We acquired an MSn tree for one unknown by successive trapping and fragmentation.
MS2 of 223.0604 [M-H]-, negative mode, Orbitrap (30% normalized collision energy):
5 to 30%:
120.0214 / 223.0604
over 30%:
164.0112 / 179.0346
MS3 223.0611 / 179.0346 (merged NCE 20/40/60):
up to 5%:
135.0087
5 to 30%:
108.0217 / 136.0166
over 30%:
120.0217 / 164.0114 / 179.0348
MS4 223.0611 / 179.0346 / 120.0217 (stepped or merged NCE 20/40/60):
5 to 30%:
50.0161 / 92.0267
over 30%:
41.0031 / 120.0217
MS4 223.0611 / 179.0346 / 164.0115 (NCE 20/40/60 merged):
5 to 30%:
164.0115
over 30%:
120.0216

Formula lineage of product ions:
C11H11O5-, minus C2H4O gives C9H7O4-, minus C2H3O2 gives C7H4O2-
C11H11O5-, minus C2H4O gives C9H7O4-, minus CH3 gives C8H4O4-
Top-ranked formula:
C11H12O5
Structure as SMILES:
COc1cc(O)c2c(c1)C(O)C(C)OC2=O
